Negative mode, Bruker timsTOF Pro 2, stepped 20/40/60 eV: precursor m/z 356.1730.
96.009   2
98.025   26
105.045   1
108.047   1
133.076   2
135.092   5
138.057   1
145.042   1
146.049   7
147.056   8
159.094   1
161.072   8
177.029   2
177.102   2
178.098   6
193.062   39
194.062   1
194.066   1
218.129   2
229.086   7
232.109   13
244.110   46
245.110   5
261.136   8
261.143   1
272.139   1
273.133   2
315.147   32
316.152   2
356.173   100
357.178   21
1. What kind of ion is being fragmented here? [M-H]-
2. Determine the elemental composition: C18H23N5O3
3. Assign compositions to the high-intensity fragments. 315.147 C16H19N4O3-; 244.110 C13H14N3O2-; 232.109 C12H14N3O2-; 193.062 C9H9N2O3-; 98.025 C4H4NO2-
4. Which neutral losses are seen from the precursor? C2H3N (acetonitrile) to 315.147
5. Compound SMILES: Cc1cc(CNC(=O)C2CC(=O)N(C3CC3)C2c2cnn(C)c2C)on1
